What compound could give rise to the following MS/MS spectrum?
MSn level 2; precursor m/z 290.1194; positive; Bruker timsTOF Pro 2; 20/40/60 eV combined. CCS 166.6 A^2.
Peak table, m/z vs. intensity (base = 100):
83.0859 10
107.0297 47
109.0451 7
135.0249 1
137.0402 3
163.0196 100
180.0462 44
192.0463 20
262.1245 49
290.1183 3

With [M+H-H2O]+ as the ion type, we get M = 290.1194 + 17.0033 = 307.1227.
34 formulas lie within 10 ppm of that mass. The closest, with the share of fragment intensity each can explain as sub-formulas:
C9H18FN7O2S +0.1 ppm, 100%
C16H18FNO4 +2.3 ppm, 100%
C11H19ClFN5O2 +5.1 ppm, 99%
Coverage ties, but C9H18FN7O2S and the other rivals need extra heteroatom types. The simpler C16H18FNO4 is right (+2.3 ppm; RDBE 8).
Annotated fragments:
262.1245 C15H17FNO2+, loss of carbon monoxide (CO)
192.0463 C10H7FNO2+, loss of C6H10O
180.0462 C9H7FNO2+, loss of C7H10O
163.0196 C9H4FO2+, loss of C7H13NO
109.0451 C7H6F+, loss of C9H11NO3; fluorobenzyl
107.0297 C7H4F+, loss of C9H13NO3
83.0859 C6H11+, loss of C10H6FNO3
Structural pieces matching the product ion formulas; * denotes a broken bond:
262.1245 *C(CC)(CC)CNC(=O)c1cc2cccc(F)c2o1
192.0463 *CNC(=O)c1cc2cccc(F)c2o1
180.0462 *NC(=O)c1cc2cccc(F)c2o1
163.0196 *C(=O)c1cc2cccc(F)c2o1
Identified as 2-ethyl-2-{[(7-fluoro-1-benzofuran-2-yl)formamido]methyl}butanoic acid (C16H18FNO4); SMILES: CCC(CC)(CNC(=O)c1cc2cccc(F)c2o1)C(=O)O
